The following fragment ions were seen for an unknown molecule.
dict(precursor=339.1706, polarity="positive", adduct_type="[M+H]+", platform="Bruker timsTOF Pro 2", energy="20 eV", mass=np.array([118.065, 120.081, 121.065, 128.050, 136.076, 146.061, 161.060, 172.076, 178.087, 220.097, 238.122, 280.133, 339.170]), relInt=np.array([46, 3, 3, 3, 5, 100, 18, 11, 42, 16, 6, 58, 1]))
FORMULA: C20H22N2O3
SMILES: COc1ccc(C(CC(=O)N2CCc3ccccc32)NC(C)=O)cc1
